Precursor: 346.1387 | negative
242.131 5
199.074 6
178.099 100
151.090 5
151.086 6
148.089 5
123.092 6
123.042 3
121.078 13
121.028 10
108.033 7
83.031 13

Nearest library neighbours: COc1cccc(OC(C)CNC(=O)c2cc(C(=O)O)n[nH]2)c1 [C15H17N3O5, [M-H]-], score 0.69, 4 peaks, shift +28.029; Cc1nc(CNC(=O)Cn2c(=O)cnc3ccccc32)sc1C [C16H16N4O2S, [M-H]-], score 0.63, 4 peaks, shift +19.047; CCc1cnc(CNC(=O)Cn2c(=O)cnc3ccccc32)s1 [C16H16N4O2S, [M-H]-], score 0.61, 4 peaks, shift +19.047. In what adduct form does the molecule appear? [M-H]-. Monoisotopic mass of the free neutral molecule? 347.1457. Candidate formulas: C15H20F3N3O3 (+0.9 ppm), C13H25F3NO4P (-3.9 ppm), C11H25NO11 (+9.3 ppm); 62 CHNOPSFCl formulas within 10 ppm. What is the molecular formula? C15H20F3N3O3. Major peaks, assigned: 178.099 C9H12N3O-; 123.092 C7H11N2-; 108.033 C5H4N2O-. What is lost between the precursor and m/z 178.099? C6H7F3O2. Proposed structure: CC(C)Cn1cc(C(=O)N2CC(C(=O)O)CC(C(F)(F)F)C2)cn1. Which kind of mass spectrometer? Bruker timsTOF Pro 2. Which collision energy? 40 eV. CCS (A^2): 177.5.
